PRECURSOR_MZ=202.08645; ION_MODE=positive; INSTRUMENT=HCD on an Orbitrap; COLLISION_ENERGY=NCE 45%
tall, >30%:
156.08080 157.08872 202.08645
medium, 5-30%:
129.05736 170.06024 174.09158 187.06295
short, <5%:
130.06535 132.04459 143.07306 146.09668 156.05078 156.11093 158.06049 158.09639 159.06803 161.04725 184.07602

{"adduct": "[M+H]+", "formula": "C12H11NO2", "name": "2-(quinolin-3-yl)propanoic acid", "smiles": "CC(C(=O)O)c1cnc2ccccc2c1"}
